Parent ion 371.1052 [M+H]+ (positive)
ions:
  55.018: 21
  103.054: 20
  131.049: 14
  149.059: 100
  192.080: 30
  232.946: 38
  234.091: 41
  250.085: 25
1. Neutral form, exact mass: 370.0987
2. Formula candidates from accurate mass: C14H25Cl2N2O3P (-0.2 ppm), C19H18N2O4S (-2.2 ppm), C12H24ClN4O3PS (-4.3 ppm); 72 CHNOPSFCl formulas within 5 ppm
3. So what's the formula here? C19H18N2O4S
4. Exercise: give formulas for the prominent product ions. 234.091 C16H12NO+; 192.080 C14H10N+; 55.018 C3H3O+
5. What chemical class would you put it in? Benzene and substituted derivatives / Benzenesulfonamides
6. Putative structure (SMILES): CCC(=O)NS(=O)(=O)c1ccc(-c2c(-c3ccccc3)noc2C)cc1
7. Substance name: Parecoxib
8. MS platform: Orbitrap ID-X
9. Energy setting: NCE 30
